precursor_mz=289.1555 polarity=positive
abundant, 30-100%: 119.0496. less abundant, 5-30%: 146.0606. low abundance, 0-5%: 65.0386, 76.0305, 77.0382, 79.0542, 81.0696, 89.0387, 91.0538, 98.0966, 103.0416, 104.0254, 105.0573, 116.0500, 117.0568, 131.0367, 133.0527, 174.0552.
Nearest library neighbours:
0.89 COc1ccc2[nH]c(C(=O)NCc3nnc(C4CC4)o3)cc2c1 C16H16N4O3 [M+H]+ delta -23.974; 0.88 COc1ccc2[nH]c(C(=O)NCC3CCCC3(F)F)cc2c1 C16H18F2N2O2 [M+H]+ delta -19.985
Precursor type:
[M+H]+
Computed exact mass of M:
288.1474
Formulas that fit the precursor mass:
C14H25O4P (-2.9 ppm), C16H20N2O3 (+2.9 ppm), C14H17FN6 (-5.7 ppm), C11H20F4N2O2 (+7.4 ppm); 21 CHNOPSFCl formulas within 10 ppm
Provide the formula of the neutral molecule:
C16H20N2O3
Which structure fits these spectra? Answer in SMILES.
c12ccc(OC)cc1cc(C(=O)NC1CCOC1(C)C)[nH]2
Instrument:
Bruker timsTOF Pro 2
Which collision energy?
60 eV
CCS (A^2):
170.9
